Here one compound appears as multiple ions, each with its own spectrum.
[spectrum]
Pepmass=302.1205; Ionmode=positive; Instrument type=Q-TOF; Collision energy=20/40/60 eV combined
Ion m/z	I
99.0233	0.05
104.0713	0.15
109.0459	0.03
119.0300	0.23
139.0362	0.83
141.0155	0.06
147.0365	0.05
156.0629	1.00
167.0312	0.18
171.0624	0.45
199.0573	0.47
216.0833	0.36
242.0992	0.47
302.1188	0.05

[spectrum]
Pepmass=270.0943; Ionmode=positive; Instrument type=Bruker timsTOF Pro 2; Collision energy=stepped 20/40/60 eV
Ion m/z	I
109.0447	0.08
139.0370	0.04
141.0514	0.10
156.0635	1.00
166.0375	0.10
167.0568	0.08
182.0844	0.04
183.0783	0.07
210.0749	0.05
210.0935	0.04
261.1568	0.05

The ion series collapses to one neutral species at 301.1132 from 302.1205 as [M+H]+, 301.1132 from 270.0943 as [M+H-CH3OH]+.
Q: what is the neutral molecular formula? C14H17F2NO4
Exercise: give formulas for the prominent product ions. from the [M+H]+ precursor, 242.0992 C12H14F2NO2+, 199.0573 C10H9F2O2+, 171.0624 C9H9F2O+, 156.0629 C8H8F2N+, 139.0362 C8H5F2+
Structural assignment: COC(=O)C(C)(NC(=O)C(C)OC)c1cc(F)ccc1F
